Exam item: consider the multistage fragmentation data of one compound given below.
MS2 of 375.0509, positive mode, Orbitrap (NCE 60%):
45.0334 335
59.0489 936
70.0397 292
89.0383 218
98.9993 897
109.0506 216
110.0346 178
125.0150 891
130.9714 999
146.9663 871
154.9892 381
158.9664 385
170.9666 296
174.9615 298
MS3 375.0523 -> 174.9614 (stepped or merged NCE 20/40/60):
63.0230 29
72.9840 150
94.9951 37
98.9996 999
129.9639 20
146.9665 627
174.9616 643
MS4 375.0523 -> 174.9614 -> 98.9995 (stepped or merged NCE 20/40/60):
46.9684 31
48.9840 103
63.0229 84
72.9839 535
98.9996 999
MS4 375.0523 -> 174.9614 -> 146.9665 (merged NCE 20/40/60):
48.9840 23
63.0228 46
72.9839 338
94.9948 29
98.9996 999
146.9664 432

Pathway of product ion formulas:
C13H16ClN4O5S+ -(C7H12N4O3)-> C6H4ClO2S+ -(CO2S)-> C5H4Cl+
C13H16ClN4O5S+ -(C7H12N4O3)-> C6H4ClO2S+ -(CO)-> C5H4ClOS+
{"adduct": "[M+H]+", "formula": "C13H15ClN4O5S", "smiles": "COCCOc1ccc(Cl)cc1S(=O)(=O)NC(=O)Cn1cncn1"}
